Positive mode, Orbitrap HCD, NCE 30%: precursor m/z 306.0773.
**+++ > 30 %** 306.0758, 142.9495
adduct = [M+Na]+
formula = C13H17NO4S
precursor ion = C13H17NNaO4S+
